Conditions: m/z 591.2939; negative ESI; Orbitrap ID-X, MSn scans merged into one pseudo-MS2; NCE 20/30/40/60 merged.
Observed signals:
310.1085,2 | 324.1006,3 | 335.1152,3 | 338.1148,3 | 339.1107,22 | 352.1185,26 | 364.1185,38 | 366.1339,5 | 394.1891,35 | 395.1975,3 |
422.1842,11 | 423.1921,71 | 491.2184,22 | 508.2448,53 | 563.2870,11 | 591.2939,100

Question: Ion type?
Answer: [M-H]-
Question: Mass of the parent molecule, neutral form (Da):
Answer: 592.3023
Question: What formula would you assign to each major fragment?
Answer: 508.2448 C29H30N7O2-, 491.2184 C29H27N6O2-, 423.1921 C25H23N6O-
Question: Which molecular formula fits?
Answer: C32H36N10O2
Question: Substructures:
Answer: amide; tertiary amine; aniline nitrogen; benzene ring; piperazine; imidazole
Question: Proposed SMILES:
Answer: CN1CCN(c2ccc3nc(-c4ccc5nc(-c6cccc(OCCCC(=O)NCCCN=[N+]=[N-])c6)[nH]c5c4)[nH]c3c2)CC1
Question: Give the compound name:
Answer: Targapremir-210
